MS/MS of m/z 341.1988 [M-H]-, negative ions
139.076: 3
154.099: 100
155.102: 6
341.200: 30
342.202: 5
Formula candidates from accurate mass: C11H28ClFN8O (+0.6 ppm), C19H26N4O2 (+1.5 ppm), C11H30N6O4S (+3.4 ppm), C18H31ClN2O2 (-3.9 ppm), C16H27F5N2 (-9.8 ppm); 34 CHNOPSFCl formulas within 10 ppm
What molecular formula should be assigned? C19H26N4O2
Compound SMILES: COCCc1cc(NC(=O)NCC2(C)Cc3ccccc3C2)n(C)n1
Instrument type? Bruker timsTOF Pro 2
Which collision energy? 20 eV
CCS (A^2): 198.7
